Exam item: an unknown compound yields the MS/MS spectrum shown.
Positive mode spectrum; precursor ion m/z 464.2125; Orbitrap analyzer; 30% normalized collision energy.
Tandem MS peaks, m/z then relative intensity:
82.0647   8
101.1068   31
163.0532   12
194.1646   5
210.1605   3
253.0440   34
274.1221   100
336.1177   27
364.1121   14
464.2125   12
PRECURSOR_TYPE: [M+H]+. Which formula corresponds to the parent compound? C22H30FN5O3S. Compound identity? 1-(1-{[1-(4-FLUOROPHENYL)-3,5-DIMETHYL-1H-PYRAZOL-4-YL]SULFONYL}PIPERIDINE-4-CARBONYL)-4-METHYLPIPERAZINE. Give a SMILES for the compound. Cc1nn(-c2ccc(F)cc2)c(C)c1S(=O)(=O)N1CCC(C(=O)N2CCN(C)CC2)CC1.
